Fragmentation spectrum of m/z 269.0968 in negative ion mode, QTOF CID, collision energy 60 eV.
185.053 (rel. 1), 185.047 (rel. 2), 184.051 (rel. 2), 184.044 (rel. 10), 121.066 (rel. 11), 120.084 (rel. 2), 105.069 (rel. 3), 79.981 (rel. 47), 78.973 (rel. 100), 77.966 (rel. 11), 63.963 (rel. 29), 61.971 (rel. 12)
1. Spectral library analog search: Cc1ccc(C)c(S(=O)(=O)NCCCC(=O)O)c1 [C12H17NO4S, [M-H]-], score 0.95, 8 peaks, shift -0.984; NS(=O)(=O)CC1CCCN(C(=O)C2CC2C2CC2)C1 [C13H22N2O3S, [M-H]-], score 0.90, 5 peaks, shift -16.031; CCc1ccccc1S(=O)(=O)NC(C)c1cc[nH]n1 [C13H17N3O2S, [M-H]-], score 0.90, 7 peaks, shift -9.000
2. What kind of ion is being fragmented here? [M-H]-
3. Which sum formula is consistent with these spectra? C12H18N2O3S
4. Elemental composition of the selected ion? C12H17N2O3S-
5. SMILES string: Cc1ccc(C)c(S(=O)(=O)NCCCC(N)=O)c1
